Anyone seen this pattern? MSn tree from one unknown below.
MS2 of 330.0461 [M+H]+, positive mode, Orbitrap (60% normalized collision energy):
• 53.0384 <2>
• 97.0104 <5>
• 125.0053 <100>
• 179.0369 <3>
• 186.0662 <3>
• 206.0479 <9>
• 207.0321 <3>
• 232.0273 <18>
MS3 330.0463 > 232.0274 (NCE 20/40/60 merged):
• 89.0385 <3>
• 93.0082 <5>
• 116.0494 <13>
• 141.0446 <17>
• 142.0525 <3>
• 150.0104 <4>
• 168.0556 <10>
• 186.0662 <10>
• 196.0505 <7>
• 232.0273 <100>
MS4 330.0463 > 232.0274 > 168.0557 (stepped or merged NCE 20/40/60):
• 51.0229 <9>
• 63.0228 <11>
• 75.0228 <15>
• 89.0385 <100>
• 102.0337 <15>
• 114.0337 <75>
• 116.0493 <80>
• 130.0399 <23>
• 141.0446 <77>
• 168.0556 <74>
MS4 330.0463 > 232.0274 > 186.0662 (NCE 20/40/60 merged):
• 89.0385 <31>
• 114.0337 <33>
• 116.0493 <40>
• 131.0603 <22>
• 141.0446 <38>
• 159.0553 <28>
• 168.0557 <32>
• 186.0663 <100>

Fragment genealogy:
C16H13ClN3OS+ -(C5H6S)-> C11H7ClN3O+ -(CHClO)-> C10H6N3+
1. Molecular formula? C16H12ClN3OS
2. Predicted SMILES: Cc1ccsc1C(=O)Nc1cnc(-c2ccc(Cl)cc2)nc1
3. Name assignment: N-[2-(4-chlorophenyl)pyrimidin-5-yl]-3-methylthiophene-2-carboxamide
